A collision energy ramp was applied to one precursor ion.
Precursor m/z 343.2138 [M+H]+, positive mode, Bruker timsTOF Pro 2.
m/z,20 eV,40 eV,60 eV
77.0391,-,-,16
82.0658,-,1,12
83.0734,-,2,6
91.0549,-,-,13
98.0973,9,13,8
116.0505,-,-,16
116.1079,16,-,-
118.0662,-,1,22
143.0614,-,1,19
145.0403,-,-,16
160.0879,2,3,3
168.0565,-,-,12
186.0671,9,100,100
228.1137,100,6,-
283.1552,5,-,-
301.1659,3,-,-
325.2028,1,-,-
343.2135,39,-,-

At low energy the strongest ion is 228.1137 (C13H14N3O+), but at high energy 186.0671 (C10H8N3O+) outgrows it.
{"fragments": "228.1137 C13H14N3O+; 186.0671 C10H8N3O+; 168.0565 C10H6N3+; 143.0614 C9H7N2+; 116.1079 C6H14NO+; 98.0973 C6H12N+; 82.0658 C5H8N+; 77.0391 C6H5+", "formula": "C19H26N4O2", "smiles": "CC(C)n1nc(-c2ccccc2)cc1NC(=O)N(C)CC(O)C1CC1"}
